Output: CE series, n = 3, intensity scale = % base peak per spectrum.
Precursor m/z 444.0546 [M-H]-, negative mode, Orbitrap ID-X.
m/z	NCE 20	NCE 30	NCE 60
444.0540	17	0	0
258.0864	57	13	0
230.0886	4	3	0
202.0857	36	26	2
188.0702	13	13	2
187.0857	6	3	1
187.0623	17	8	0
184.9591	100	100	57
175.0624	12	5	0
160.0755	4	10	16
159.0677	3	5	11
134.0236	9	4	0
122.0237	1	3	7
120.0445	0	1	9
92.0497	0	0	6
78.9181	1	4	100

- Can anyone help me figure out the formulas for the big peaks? 258.0864 C13H12N3O3-; 188.0702 C11H10NO2-; 187.0623 C11H9NO2-; 175.0624 C10H9NO2-; 160.0755 C10H10NO-; 78.9181 Br-
- Formula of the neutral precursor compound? C20H20BrN3O4
- SMILES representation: N(NC(=O)c1ccc(NC(=O)C2CC2)cc1)C(=O)COc1ccc(Br)cc1C
